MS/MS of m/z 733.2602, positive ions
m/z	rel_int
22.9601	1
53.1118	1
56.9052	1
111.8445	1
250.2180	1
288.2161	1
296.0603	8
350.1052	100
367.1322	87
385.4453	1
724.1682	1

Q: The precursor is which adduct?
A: [2M+H]+
Q: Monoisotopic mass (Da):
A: 366.1249
Q: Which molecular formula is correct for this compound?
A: C17H22N2O5S
Q: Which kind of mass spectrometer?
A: Bruker timsTOF Pro 2
Q: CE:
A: 40 eV
Q: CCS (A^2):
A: 292.0
